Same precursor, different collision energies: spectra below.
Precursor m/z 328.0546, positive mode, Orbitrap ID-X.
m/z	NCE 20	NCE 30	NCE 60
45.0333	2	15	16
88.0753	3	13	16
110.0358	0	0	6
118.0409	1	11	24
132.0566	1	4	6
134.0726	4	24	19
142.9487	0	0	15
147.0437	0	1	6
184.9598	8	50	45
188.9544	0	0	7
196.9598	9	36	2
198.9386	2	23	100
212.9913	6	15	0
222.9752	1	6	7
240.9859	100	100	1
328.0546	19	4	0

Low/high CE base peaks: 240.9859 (C10H10BrO2+) / 198.9386 (C7H4BrO2+).
{"adduct": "[M+H]+", "fragments": "240.9859 C10H10BrO2+, 212.9913 C9H10BrO+, 198.9386 C7H4BrO2+, 196.9598 C8H6BrO+, 184.9598 C7H6BrO+, 142.9487 C5H4Br+, 134.0726 C9H10O+, 88.0753 C4H10NO+", "formula": "C14H18BrNO3", "smiles": "CCCOc1ccc(Br)cc1C(=O)N1CCOCC1", "name": "(5-bromo-2-propoxyphenyl)(morpholin-4-yl)methanone"}
